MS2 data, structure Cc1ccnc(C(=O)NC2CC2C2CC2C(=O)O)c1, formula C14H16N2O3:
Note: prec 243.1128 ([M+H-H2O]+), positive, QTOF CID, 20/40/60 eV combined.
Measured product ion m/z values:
92.050|100.0%; 120.045|23.2%; 243.114|15.2%; 77.039|11.3%; 201.103|9.7%; 107.049|9.2%; 65.039|7.7%; 225.103|7.1%; 79.054|6.9%; 183.092|3.1%; 148.064|2.3%
Ion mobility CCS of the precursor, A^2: 151.1
